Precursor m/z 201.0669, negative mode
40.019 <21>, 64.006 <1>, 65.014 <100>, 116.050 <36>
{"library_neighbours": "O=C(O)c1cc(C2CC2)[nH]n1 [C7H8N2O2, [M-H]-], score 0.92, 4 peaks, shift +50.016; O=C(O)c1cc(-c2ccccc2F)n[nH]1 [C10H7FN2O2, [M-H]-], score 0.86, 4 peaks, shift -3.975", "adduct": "[M-H]-", "neutral_mass": "202.0742", "formula": "C11H10N2O2", "groups": "carboxylic acid, benzene ring, pyrazole", "name": "5-benzyl-1H-pyrazole-3-carboxylic Acid", "smiles": "c1(Cc2ccccc2)cc(C(=O)O)n[nH]1", "instrument": "Orbitrap ID-X", "collision_energy": "NCE 60"}
